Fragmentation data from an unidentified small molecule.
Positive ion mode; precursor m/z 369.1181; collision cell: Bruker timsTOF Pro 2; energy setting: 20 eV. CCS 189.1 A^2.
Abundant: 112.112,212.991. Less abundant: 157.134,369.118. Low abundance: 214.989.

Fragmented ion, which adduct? [M+H]+. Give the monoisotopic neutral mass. 368.1099. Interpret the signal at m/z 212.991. C9H10BrO+. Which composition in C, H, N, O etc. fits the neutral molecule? C17H25BrN2O2. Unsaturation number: 6. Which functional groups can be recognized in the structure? amide; methoxy; secondary amine; benzene ring; piperidine; aryl bromide. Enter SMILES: COc1ccc(C(C)NC(=O)C2NCCCC2(C)C)cc1Br.
